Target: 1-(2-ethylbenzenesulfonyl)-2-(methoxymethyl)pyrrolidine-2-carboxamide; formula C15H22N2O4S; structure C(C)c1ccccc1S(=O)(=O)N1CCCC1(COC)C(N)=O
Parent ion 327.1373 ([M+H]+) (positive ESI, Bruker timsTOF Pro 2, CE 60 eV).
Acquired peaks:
    m/z (Th)    INTENSITY
     77.0392           70
     79.0551           63
     80.0503            9
     81.0455           22
     82.0659           17
     91.0549            3
     97.0526            2
     98.0609            4
    103.0549           69
    105.0707          100
    109.0769           18
    112.0761            2
    114.0920           13
